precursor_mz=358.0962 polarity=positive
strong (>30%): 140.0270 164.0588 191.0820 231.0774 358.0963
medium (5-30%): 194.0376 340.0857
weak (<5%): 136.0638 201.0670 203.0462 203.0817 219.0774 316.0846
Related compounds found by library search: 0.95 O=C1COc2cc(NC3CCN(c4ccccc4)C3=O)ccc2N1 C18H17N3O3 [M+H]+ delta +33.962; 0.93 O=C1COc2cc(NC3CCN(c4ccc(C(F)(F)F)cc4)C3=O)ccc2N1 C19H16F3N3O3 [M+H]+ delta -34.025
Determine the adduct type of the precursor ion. [M+H]+
Possible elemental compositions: C14H17F2N5S2 (-1.2 ppm), C18H16ClN3O3 (+2.5 ppm), C9H20F4N3O3PS (-2.8 ppm), C12H14F2N7O2P (-7.1 ppm), C16H15F4N3S (-9.4 ppm); 101 CHNOPSFCl formulas within 10 ppm
Proposed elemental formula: C18H16ClN3O3
Substructure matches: lactam, aniline nitrogen, benzene ring, aryl chloride
Proposed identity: 7-{[1-(4-chlorophenyl)-2-oxopyrrolidin-3-yl]amino}-3,4-dihydro-2H-1,4-benzoxazin-3-one
Putative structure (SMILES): Clc1ccc(N2CCC(Nc3ccc4c(c3)OCC(=O)N4)C2=O)cc1
Instrument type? Bruker timsTOF Pro 2
Which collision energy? 20 eV
Collision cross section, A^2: 192.0
